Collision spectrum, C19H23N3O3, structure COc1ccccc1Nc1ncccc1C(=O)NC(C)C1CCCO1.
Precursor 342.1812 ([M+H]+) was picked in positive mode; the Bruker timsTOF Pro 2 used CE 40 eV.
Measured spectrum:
Large (> 30 %) at m/z 227.0821 [C13H11N2O2+], 212.0588 [C12H8N2O2+].
Medium (5–30 %) at m/z 184.0637 [C11H8N2O+].
